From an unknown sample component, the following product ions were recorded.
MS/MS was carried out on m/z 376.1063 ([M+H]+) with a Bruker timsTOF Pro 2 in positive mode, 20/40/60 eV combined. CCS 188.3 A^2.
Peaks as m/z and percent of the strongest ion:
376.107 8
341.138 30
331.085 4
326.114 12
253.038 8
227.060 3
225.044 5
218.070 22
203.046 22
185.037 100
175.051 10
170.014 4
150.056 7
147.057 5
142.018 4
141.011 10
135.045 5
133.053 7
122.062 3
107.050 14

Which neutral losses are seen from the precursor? Cl (a chlorine radical) to 341.138
Which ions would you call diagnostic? 107.050 = hydroxybenzyl
Neutral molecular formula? C18H18ClN3O4
How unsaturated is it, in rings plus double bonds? 11
Structure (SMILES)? COc1ccc(Cc2noc(-c3noc4c3CCCC4)n2)c(Cl)c1OC
Title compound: 3-{3-[(2-chloro-3,4-dimethoxyphenyl)methyl]-1,2,4-oxadiazol-5-yl}-4,5,6,7-tetrahydro-1,2-benzoxazole
